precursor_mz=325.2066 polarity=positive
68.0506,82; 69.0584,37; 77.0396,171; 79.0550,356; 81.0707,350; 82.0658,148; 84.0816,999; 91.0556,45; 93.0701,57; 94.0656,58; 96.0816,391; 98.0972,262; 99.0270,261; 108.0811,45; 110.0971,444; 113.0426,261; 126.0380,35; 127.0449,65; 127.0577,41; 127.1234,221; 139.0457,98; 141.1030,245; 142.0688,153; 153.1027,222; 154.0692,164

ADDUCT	[M+H]+
CANDIDATE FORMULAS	C17H34Cl2O (+2.0 ppm), C16H28N4OS (+2.9 ppm), C13H32N4OS2 (-7.5 ppm), C18H29ClN2O (+7.7 ppm); 22 CHNOPSFCl formulas within 10 ppm
FORMULA	C16H28N4OS
DIAGNOSTIC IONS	84.0816 = tetrahydropyridinium (piperidine type)
RDBE	5
GROUPS	tertiary amine; urea; piperidine; thiazole
SMILES	CNC(=O)NCC1CCCCN1Cc1nc(C(C)(C)C)cs1
INSTRUMENT	Bruker timsTOF Pro 2
COLLISION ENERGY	60 eV
CCS	179.4
